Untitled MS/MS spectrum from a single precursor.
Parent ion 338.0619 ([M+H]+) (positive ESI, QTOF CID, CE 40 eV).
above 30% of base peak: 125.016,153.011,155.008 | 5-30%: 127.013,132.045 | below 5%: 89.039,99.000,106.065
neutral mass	337.0539
diagnostic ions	125.016 = chlorobenzyl
formula	C16H16ClNO3S
rdbe	9
smiles	Cc1cc(C(=O)Nc2ccccc2CS(C)(=O)=O)ccc1Cl
